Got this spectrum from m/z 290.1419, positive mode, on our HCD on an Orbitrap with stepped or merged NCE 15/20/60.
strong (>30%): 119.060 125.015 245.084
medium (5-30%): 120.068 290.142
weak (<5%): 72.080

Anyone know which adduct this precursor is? [M+H]+
Elemental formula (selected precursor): C16H21ClN3+
Notable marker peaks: 125.015 = chlorobenzyl
Composition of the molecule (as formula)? C16H20ClN3
Which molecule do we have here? Chloropyramine
Report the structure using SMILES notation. CN(C)CCN(Cc1ccc(Cl)cc1)c1ccccn1
